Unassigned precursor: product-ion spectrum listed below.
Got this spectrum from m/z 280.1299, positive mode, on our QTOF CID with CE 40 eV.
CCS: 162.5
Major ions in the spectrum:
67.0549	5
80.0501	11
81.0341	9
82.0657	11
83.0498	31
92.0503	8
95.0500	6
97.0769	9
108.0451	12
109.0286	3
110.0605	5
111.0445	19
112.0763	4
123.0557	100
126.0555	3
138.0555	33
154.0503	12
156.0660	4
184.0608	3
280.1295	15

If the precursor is [M+H]+, then M = 280.1299 - 1.0073 = 279.1226 Da.
Tolerance 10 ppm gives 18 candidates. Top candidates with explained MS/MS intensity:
C13H17N3O4 +2.6 ppm, 100%
C11H19F2N3OS +3.3 ppm, 80%
C11H14FN7O -6.3 ppm, 74%
C13H18ClN5 -8.8 ppm, 67%
C12H20F2NO2P +9.5 ppm, 56%
Flag: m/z 138.0555 has no C11H19F2N3OS-derived formula; C13H17N3O4 gives C7H8NO2+.
On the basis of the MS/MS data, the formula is C13H17N3O4 (+2.6 ppm; 7 rings and double bonds).
Assigned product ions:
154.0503 C7H8NO3+, loss of C6H10N2O
138.0555 C7H8NO2+, loss of C6H10N2O2
123.0557 C6H7N2O+, loss of C7H11NO3
111.0445 C6H7O2+, loss of C7H11N3O2
108.0451 C6H6NO+, loss of C7H12N2O3
83.0498 C5H7O+, loss of C8H11N3O3
82.0657 C5H8N+, loss of C8H10N2O4
81.0341 C5H5O+, loss of C8H13N3O3
80.0501 C5H6N+, loss of C8H12N2O4
Best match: Cc1cnn(C)c1C(=O)N1CC2COCC2(C(=O)O)C1 [C13H17N3O4]
